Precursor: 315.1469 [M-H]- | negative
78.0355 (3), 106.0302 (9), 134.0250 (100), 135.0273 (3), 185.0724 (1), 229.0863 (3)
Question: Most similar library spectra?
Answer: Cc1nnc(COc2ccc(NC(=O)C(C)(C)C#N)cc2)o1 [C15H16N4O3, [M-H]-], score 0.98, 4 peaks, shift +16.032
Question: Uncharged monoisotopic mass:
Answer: 316.1535
Question: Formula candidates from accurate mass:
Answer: C11H23F3N4OS (-0.9 ppm), C16H20N4O3 (+2.0 ppm), C14H22F2N4S (+2.7 ppm), C10H22F2N4O5 (-5.2 ppm), C10H25ClN4O5 (+8.9 ppm); 36 CHNOPSFCl formulas within 10 ppm
Question: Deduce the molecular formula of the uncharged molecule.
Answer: C16H20N4O3
Question: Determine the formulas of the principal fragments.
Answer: 134.0250 C7H4NO2-; 106.0302 C6H4NO-
Question: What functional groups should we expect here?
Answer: amide, benzene ring, pyrazole
Question: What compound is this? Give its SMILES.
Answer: CN(C)C(=O)COc1ccc(NC(=O)CCn2cccn2)cc1
Question: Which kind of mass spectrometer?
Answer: Bruker timsTOF Pro 2
Question: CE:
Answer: 40 eV
Question: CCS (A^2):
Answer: 185.2
